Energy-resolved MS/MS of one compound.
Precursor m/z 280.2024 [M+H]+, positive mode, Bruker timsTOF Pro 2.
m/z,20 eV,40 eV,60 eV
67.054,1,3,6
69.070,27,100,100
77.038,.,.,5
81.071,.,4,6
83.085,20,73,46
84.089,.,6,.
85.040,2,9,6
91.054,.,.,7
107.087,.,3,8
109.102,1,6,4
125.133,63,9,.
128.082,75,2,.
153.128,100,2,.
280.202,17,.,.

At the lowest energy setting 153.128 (C10H17O+) is the base peak; at the highest, 69.070 (C5H9+) is.
FRAGMENTS: 153.128 C10H17O+, 128.082 C5H10N3O+, 125.133 C9H17+, 83.085 C6H11+, 69.070 C5H9+
FORMULA: C15H25N3O2
SMILES: Cc1noc(C(C)NC(=O)CC2CCC(C)(C)CC2)n1
